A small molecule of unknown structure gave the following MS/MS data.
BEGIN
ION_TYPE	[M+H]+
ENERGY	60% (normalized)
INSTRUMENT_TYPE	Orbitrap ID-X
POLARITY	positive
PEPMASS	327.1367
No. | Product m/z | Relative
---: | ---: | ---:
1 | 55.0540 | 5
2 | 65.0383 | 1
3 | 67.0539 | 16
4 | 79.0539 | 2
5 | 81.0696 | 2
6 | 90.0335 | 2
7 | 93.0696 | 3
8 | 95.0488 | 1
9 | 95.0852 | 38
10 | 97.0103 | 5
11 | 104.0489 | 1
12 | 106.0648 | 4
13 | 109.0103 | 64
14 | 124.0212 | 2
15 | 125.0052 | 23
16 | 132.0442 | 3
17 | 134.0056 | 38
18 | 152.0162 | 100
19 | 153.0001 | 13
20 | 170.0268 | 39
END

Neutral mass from [M+H]+: 327.1367 - 1.0073 = 326.1294 Da.
There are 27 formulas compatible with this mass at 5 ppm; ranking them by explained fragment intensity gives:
C15H22N2O4S -1.9 ppm, 100%
C9H23N6O3PS +1.3 ppm, 57%
C16H23FN2S2 +2.3 ppm, 50%
C14H25F2O2PS +4.1 ppm, 44%
C16H15FN6O +0.9 ppm, 32%
Record: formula C15H22N2O4S; mass accuracy -1.9 ppm; RDBE 6; chosen by fragment support.
Assign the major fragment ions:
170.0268 C7H8NO2S+, loss of C8H15NO2
153.0001 C7H5O2S+, loss of C8H18N2O2
152.0162 C7H6NOS+, loss of C8H17NO3
125.0052 C6H5OS+, loss of C9H18N2O3
109.0103 C6H5S+, loss of C9H18N2O4
97.0103 C5H5S+, loss of C10H18N2O4
95.0852 C7H11+, loss of C8H12N2O4S
67.0539 C5H7+, loss of C10H16N2O4S
55.0540 C4H7+, loss of C11H16N2O4S
Cleaved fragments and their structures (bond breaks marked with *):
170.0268 *Cc1ccccc1S(N)(=O)=O
153.0001 *Cc1ccccc1S(*)(=O)=O
95.0852 *C(*)C1CCCCC1
67.0539 *CCCCC*
This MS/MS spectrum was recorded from NS(=O)(=O)c1ccccc1CNC(=O)C(O)C1CCCCC1, which has the formula C15H22N2O4S.
